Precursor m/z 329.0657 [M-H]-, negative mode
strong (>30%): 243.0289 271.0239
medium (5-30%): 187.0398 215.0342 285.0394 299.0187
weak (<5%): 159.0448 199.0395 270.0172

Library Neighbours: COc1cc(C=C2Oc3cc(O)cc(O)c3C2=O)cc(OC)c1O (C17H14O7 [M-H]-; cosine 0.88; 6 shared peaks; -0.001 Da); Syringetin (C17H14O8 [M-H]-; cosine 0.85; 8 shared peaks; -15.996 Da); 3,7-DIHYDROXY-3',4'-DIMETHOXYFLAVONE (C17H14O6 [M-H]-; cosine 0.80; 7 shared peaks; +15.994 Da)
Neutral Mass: 330.0740
Candidate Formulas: C12H14F4O6 (+1.0 ppm), C18H15FO3S (+1.2 ppm), C17H14O7 (-3.0 ppm); 45 CHNOPSFCl formulas within 5 ppm
Formula: C17H14O7
Fragments: 299.0187 C15H7O7-; 285.0394 C15H9O6-; 271.0239 C14H7O6-
Class: Anthraquinones
Smiles: COc1c(O)cc2c(c1O)C(=O)c1c(cc(C)c(O)c1OC)C2=O
Name: Aurantio-obtusin
Main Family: Fabaceae
Instrument: Orbitrap ID-X
Collision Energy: NCE 60
